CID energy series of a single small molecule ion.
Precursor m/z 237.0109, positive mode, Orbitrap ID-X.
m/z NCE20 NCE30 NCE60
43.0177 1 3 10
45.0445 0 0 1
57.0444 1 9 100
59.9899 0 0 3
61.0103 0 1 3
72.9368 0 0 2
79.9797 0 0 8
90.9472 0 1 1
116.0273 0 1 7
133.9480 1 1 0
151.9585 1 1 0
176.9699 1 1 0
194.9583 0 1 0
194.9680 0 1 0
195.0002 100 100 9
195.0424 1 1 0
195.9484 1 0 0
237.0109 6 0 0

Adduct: [M+H]+
Major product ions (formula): 195.0002 C3H7N4O2S2+; 43.0177 C2H3O+
Formula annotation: C5H8N4O3S2
Which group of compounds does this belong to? Azoles / Thiadiazoles
Suggested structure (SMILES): CC(=O)N=c1sc(S(N)(=O)=O)nn1C
Record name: methazolamide
